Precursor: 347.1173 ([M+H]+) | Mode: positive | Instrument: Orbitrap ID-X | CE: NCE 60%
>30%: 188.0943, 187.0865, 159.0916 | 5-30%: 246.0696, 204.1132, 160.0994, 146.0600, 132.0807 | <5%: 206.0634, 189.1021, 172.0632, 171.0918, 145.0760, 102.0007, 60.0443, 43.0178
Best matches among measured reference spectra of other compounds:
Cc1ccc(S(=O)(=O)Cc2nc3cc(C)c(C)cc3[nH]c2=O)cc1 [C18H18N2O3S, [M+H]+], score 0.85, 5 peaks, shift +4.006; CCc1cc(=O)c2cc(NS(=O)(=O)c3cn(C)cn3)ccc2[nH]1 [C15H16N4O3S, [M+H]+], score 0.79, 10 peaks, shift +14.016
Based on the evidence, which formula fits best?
C16H18N4O3S
MS2 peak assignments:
246.0696 C12H12N3OS+; 206.0634 C11H12NOS+; 188.0943 C11H12N2O+; 187.0865 C11H11N2O+; 160.0994 C10H12N2+; 159.0916 C10H11N2+; 146.0600 C9H8NO+; 132.0807 C9H10N+
Structure, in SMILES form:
CC(=O)NC1=NN(C(C)=O)C2(S1)C(=O)N(C)c1c(C)cc(C)cc12
